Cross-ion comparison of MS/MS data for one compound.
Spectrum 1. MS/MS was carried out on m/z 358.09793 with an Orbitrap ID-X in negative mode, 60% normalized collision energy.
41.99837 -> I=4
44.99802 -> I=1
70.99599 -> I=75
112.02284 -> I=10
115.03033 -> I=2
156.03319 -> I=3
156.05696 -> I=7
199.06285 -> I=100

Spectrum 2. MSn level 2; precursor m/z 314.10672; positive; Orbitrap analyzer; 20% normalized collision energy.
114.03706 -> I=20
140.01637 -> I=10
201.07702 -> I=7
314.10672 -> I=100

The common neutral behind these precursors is 313.0997 from 358.09793 as [M+HCOO]-, 313.0994 from 314.10672 as [M+H]+.
- Deduce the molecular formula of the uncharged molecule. C15H15N5OS
- What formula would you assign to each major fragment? from the [M+H]+ precursor, 201.07702 C10H9N4O+; 140.01637 C6H6NOS+; 114.03706 C5H8NS+
- 2D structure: Cc1nc(-c2cccc(NC(=O)c3sc(C)nc3C)c2)n[nH]1
